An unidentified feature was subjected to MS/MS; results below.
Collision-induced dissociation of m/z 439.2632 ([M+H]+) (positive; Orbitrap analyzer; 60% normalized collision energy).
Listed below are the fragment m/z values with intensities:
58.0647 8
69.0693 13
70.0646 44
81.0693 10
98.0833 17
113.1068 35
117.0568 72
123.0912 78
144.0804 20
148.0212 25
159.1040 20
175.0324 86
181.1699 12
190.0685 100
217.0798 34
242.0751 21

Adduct [M+H]+ -> M = 439.2632 - 1.0073 = 438.2559 Da
Neutral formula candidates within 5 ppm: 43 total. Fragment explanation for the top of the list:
C24H34N6S -1.5 ppm, 100%
C23H38N2O4S +1.6 ppm, 97%
C21H35FN6OS -4.1 ppm, 100%
Result: C24H34N6S (-1.5 ppm, RDBE 11). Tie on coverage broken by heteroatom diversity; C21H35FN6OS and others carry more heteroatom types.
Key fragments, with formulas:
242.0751 C13H12N3S+, loss of C11H23N3
181.1699 C11H21N2+, loss of C13H14N4S
123.0912 C7H11N2+, loss of C17H24N4S
113.1068 C6H13N2+, loss of C18H22N4S
98.0833 C5H10N2+, loss of C19H25N4S
81.0693 C6H9+, loss of C18H26N6S
70.0646 C4H8N+, loss of C20H27N5S
69.0693 C5H9+, loss of C19H26N6S
58.0647 C3H8N+, loss of C21H27N5S
Structure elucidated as CC(C)c1ccc(-c2cn3nc(N4CCC(CN5CCN(C)CC5)CC4)sc3n2)cc1; its formula is C24H34N6S.
